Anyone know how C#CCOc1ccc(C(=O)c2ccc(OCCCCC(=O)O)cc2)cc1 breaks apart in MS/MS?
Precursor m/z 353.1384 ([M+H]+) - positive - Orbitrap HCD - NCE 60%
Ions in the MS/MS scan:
214.0629 2 C13H10O3+
159.0441 16 C10H7O2+
131.0491 21 C9H7O+
121.0283 100 C7H5O2+
120.0204 2 C7H4O2+
111.0439 6
103.0540 21 C8H7+
101.0596 2 C5H9O2+
95.0489 4 C6H7O+
83.0489 3 C5H7O+
65.0383 4 C5H5+
59.0489 5 C3H7O+
55.0540 25 C4H7+
